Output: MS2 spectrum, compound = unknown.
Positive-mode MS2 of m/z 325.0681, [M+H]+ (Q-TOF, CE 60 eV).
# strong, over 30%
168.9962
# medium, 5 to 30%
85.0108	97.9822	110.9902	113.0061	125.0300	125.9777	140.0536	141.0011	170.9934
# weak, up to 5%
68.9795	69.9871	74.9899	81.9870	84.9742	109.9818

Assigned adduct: [M+H]+. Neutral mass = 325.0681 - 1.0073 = 324.0608 Da.
How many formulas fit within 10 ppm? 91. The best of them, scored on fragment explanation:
C11H17FN2O4S2 -1.7 ppm, 100%
C14H16N2O3S2 +1.8 ppm, 100%
C9H11F3N6O2S -2.5 ppm, 100%
C10H15F2N4O2PS -4.1 ppm, 100%
Parsimony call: C14H16N2O3S2 (+1.8 ppm, RDBE 8) beats C11H17FN2O4S2, which covers the fragments equally but needs more heteroatom kinds.
Formulas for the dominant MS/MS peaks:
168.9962 C7H5O3S+, loss of C7H12N2S
141.0011 C6H5O2S+, loss of C8H12N2OS
140.0536 C7H10NS+, loss of C7H7NO3S
125.9777 C5H2O2S+, loss of C9H15N2OS
125.0300 C6H7NS+, loss of C8H10NO3S
113.0061 C5H5OS+, loss of C9H12N2O2S
110.9902 C5H3OS+, loss of C9H14N2O2S
97.9822 C4H2OS+, loss of C10H15N2O2S
85.0108 C4H5S+, loss of C10H12N2O3S
Interpreted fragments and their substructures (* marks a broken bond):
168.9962 *C(=O)c1ccc(C(=O)OC)s1
141.0011 *c1ccc(C(=O)OC)s1
140.0536 *CCc1csc(CC)n1
125.9777 *OC(=O)c1ccc(*)s1
Our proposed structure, CCc1nc(CCNC(=O)c2ccc(C(=O)OC)s2)cs1, matches the formula C14H16N2O3S2.
